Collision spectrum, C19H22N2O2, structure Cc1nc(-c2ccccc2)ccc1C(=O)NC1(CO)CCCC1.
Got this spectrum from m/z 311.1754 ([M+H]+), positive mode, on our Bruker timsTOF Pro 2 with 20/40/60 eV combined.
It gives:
Peak m/z	int
115.055	4
141.071	13
167.074	13
168.082	39
170.097	2
196.077	36
213.103	34
311.177	100
